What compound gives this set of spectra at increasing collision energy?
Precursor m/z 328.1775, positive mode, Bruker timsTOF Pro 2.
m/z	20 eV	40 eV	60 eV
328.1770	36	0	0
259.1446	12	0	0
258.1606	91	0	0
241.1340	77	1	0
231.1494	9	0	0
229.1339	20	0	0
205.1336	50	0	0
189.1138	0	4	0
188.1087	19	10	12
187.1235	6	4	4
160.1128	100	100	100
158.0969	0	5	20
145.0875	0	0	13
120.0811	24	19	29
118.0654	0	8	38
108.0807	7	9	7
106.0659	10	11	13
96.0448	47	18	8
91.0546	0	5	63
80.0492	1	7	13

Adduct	[M+H]+
Formula	C17H21N5O2
Smiles	CC(=O)NCc1cn(C2CCCN(c3ccc(C)cc3)C2=O)nn1
